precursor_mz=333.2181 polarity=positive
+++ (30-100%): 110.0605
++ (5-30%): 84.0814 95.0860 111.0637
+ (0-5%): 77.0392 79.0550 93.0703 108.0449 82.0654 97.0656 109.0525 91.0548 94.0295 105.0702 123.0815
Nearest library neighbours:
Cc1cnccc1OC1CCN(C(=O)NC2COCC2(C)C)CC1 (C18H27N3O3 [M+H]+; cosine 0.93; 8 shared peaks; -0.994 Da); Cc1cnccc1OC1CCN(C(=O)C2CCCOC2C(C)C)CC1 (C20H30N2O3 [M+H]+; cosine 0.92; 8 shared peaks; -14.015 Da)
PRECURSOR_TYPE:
[M+H]+
What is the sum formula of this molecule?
C19H28N2O3
Characteristic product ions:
84.0814 = tetrahydropyridinium (piperidine type)
What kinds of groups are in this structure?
amide, pyridine, piperidine
Report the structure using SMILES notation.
Cc1cnccc1OC1CCN(C(=O)CCC2CCOCC2)CC1
Instrument:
Bruker timsTOF Pro 2
Which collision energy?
60 eV
Collision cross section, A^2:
188.8
